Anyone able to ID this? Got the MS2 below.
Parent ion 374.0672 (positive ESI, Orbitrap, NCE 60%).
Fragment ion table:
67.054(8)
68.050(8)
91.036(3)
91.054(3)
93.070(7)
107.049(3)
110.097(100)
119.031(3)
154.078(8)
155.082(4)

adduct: [M+H]+
neutral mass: 373.0601
precursor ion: C15H19BrF2N3O+
formula: C15H18BrF2N3O
smiles: O=C(C1CC(F)(F)C1)N1C2CCC1CC(n1cc(Br)cn1)C2
